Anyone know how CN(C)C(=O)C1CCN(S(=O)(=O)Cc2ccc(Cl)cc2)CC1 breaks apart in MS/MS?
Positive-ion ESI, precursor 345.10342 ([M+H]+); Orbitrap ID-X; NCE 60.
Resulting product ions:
**over 30%** 125.01493 [C7H6Cl+]
**5 to 30%** 112.02120 [C5H6NS+]	82.06478 [C5H8N+]
**up to 5%** 89.03829 [C7H5+]
